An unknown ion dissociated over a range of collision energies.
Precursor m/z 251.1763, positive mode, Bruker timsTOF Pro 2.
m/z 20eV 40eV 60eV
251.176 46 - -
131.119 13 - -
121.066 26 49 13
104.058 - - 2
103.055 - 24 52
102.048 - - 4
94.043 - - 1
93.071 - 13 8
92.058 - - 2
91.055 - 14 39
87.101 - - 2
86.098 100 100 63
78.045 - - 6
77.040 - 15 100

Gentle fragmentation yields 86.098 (C5H12N+) as the main ion, while stronger fragmentation makes 77.040 (C6H5+) the main ion.
- Which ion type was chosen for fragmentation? [M+H]+
- what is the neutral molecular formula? C14H22N2O2
- Compound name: 2-(diethylamino)-N-[1-(3-hydroxyphenyl)ethyl]acetamide
- Deduced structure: CCN(CC)CC(=O)NC(C)c1cccc(O)c1
